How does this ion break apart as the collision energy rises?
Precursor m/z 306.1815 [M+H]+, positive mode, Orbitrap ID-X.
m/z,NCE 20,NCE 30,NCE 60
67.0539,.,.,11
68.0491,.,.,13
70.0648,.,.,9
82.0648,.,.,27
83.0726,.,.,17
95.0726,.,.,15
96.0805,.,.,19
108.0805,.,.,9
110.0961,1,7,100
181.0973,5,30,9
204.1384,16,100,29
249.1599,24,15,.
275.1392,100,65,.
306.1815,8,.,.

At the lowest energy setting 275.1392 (C15H19N2O3+) is the base peak; at the highest, 110.0961 (C7H12N+) is.
FORMULA	C16H23N3O3
SMILES	CNC(=O)NC(=O)CN1CCC(COc2ccccc2)CC1
